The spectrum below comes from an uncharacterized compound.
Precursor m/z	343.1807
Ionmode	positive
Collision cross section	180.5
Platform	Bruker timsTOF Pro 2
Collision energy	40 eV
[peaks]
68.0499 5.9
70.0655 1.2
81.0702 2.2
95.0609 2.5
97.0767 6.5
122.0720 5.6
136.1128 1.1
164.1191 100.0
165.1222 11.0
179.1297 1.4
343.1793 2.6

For [M+H]+ the neutral molecule weighs 343.1807 - 1.0073 = 342.1734.
We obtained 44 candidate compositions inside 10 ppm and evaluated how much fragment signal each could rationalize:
C10H21F3N8O2 -1.6 ppm, 100%
C15H26N4O3S +2.5 ppm, 100%
C12H22N8O4 -8.7 ppm, 100%
No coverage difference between C15H26N4O3S and C12H22N8O4 was observed; formula = C15H26N4O3S (+2.5 ppm, RDBE 5).
Peak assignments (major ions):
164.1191 C9H14N3+, loss of C6H13NO3S
122.0720 C6H8N3+, loss of C9H19NO3S
68.0499 C4H6N+, loss of C11H21N3O3S
Best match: CC(C)c1nc2n(n1)CCCC2NS(=O)(=O)CC1CCCCO1 [C15H26N4O3S]
Configuration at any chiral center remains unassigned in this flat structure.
